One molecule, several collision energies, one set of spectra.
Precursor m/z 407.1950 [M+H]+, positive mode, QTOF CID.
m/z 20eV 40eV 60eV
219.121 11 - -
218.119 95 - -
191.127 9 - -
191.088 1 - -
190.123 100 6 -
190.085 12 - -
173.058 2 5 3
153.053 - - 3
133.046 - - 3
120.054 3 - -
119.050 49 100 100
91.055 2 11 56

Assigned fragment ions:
218.119 C13H16NO2+; 190.085 C9H11F3N+
Which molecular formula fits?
C22H25F3N2O2
What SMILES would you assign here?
Cc1ccccc1C(=O)NC(C(=O)NCCc1ccc(C(F)(F)F)cc1)C(C)C
